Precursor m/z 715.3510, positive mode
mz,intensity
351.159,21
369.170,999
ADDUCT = [2M+Na]+
NEUTRAL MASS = 346.1805
FORMULA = C18H23FN4O2
INSTRUMENT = Bruker timsTOF Pro 2
COLLISION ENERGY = stepped 20/40/60 eV
CCS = 263.6
